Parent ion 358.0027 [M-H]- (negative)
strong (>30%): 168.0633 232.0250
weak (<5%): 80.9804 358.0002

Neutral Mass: 359.0098
Candidate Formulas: C14H11F2NO4S2 (+0.6 ppm), C11H16Cl2FN3OS2 (+1.1 ppm), C8H17Cl2F2N3O2S2 (-2.1 ppm), C15H7F2N5S2 (-3.1 ppm); 131 CHNOPSFCl formulas within 10 ppm
Formula: C14H11F2NO4S2
Fragments: 232.0250 C9H8F2NO2S-, 168.0633 C9H8F2N-, 80.9804 C4HS-
Smiles: O=C(O)c1csc(S(=O)(=O)N2CCCc3c(F)cc(F)cc32)c1
Name: 5-[(5,7-difluoro-1,2,3,4-tetrahydroquinolin-1-yl)sulfonyl]thiophene-3-carboxylic acid
Instrument: Bruker timsTOF Pro 2
Collision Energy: 20 eV
Ccs: 183.2
